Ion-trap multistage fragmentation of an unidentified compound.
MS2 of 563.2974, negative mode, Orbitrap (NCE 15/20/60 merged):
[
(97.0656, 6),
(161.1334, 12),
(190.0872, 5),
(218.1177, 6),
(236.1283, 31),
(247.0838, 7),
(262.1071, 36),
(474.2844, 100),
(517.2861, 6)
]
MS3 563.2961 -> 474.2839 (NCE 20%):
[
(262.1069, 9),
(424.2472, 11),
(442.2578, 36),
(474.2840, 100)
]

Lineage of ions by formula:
C29H43N2O9- -(C2H3NO3)-> C27H40NO6-
- Note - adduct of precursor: [M+HCOO]-
- Chemical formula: C28H42N2O7
- Structural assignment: COC1CCC=C(C)C(=O)Nc2cc(O)cc(c2)CC(C)CC(OC)C(O)C(C)C=C(C)C1OC(N)=O
- Source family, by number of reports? Streptomycetaceae
